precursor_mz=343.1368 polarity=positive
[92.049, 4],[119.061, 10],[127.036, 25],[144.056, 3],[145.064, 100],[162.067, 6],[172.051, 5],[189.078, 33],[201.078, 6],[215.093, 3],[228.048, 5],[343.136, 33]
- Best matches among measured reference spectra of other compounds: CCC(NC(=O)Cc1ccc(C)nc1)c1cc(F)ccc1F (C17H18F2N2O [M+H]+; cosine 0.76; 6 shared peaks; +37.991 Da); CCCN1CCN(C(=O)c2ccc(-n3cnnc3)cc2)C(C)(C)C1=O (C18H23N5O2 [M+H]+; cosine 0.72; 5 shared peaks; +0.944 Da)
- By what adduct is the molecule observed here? [M+H]+
- Give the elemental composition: C18H16F2N4O
- Best-matching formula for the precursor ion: C18H17F2N4O+
- Fragment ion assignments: 189.078 C9H9N4O+; 145.064 C10H9O+; 127.036 C7H5F2+
- Equivalents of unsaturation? 12
- Enter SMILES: CC(Cc1c(F)cccc1F)NC(=O)c1cccc(-n2cncn2)c1
- Which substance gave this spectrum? N-[1-(2,6-difluorophenyl)propan-2-yl]-3-(1H-1,2,4-triazol-1-yl)benzamide
- Instrument: Bruker timsTOF Pro 2
- Collision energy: 40 eV
- CCS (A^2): 189.6
